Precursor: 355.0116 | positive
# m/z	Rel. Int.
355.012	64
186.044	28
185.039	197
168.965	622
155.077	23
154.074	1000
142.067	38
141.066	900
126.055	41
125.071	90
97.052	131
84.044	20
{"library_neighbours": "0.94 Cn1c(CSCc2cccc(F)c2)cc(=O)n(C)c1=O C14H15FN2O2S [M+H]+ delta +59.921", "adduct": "[M+H]+", "formula": "C14H15BrN2O2S", "fragments": "168.965 C7H6Br+; 154.074 C7H10N2O2+; 141.066 C6H9N2O2+", "smiles": "Cn1c(CSCc2cccc(Br)c2)cc(=O)n(C)c1=O", "instrument": "Bruker timsTOF Pro 2", "collision_energy": "40 eV", "ccs": "161.4"}
